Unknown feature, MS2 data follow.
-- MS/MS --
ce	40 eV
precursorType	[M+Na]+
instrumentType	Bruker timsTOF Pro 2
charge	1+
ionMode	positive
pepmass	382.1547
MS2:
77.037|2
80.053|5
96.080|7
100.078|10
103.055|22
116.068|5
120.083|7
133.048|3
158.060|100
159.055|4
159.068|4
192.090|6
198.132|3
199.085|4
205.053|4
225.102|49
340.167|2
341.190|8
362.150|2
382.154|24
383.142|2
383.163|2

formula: C19H22FN3O3
groups: amide, tertiary amine, benzene ring, morpholine, pyrrolidine
smiles: O=C(C1CC(F)CN1Cc1ncc(-c2ccccc2)o1)N1CCOCC1
